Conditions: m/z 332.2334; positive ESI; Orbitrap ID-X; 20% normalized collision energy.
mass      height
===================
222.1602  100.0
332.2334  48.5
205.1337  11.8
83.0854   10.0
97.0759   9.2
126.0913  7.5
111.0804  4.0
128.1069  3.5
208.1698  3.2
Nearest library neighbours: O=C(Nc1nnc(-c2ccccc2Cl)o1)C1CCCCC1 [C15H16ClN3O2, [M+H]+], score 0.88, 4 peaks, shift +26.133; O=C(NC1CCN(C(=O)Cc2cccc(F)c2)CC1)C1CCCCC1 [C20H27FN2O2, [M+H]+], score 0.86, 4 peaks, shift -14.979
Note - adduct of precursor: [M+H]+
Which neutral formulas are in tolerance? C19H29N3O2 (+0.4 ppm), C12H29N9S (-1.6 ppm), C16H30FN3O3 (-3.0 ppm), C14H30ClN7 (+3.0 ppm), C14H29F4N3O (+4.4 ppm); 7 CHNOPSFCl formulas within 5 ppm
Which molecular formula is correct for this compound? C19H29N3O2
Key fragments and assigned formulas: 222.1602 C12H20N3O+, 205.1337 C12H17N2O+, 126.0913 C7H12NO+, 97.0759 C5H9N2+, 83.0854 C6H11+
Connectivity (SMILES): O=C(CC1CCCC1)NC1CCC(c2nc(CC3CC3)no2)CC1
